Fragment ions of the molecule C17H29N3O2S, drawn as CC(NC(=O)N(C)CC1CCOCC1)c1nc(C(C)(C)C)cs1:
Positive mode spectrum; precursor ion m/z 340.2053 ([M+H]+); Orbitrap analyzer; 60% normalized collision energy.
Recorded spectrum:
69.0697 3 C5H9+
81.0698 3 C6H9+
82.0649 6 C5H8N+
99.0803 7 C6H11O+
135.0916 2 C8H11N2+
152.0528 5 C8H10NS+
153.0606 22 C8H11NS+
168.0842 100 C9H14NS+
